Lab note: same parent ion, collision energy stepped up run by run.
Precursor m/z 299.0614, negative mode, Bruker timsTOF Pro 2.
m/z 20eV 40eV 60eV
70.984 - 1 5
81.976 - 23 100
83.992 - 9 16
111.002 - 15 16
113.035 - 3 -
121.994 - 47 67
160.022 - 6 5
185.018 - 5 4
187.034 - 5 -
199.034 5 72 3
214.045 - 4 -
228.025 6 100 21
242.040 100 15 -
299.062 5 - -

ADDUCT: [M-H]-
FRAGMENTS: 242.040 C12H8N3OS-, 228.025 C11H6N3OS-
FORMULA: C14H12N4O2S
SMILES: c1ccc(-c2nsc3c(=O)n(CC(=O)NC)cnc23)cc1
NAME: N-methyl-2-{7-oxo-3-phenyl-6H,7H-[1,2]thiazolo[4,5-d]pyrimidin-6-yl}acetamide
